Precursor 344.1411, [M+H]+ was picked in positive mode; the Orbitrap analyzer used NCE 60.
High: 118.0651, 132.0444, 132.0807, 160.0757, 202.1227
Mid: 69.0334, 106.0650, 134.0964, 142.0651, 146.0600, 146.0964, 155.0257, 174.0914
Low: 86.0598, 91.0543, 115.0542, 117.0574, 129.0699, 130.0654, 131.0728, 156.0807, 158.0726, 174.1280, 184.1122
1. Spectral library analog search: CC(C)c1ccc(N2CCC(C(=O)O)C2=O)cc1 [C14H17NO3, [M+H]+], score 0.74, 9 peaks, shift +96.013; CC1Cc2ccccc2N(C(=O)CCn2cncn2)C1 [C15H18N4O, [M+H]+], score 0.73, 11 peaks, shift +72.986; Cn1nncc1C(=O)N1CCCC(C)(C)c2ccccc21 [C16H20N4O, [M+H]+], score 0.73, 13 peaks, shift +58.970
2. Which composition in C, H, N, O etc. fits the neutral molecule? C20H22ClNO2
3. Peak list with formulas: 202.1227 C13H16NO+, 160.0757 C10H10NO+, 132.0444 C8H6NO+
4. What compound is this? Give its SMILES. Cc1cc(Cl)ccc1OCCCC(=O)N1CCCc2ccccc21
5. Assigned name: 4-(4-Chloro-2-methyl-phenoxy)-1-(3,4-dihydro-2H-quinolin-1-yl)-butan-1-one
